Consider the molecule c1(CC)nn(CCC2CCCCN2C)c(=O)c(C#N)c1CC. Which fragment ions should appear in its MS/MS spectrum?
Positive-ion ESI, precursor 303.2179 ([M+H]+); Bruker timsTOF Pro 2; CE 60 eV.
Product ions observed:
strong (>30%): 67.0548 [C5H7+] 77.0393 [C6H5+] 84.0814 [C5H10N+] 98.0970 [C6H12N+] 126.1284 [C8H16N+] 162.0666 [C8H8N3O+] 163.0738 [C8H9N3O+] 178.0978 [C9H12N3O+]
